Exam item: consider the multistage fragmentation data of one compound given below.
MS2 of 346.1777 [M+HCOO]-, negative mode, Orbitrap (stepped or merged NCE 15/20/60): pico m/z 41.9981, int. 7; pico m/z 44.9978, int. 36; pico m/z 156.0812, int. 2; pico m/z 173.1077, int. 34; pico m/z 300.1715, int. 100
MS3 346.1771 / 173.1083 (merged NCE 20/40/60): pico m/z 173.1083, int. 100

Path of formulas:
C18H24N3O4-, minus C7H11NO4 gives C11H13N2-
Q: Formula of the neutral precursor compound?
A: C17H23N3O2
Q: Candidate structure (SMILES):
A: Cc1cccc2[nH]cc(CCNC(=O)NC3CCOCC3)c12
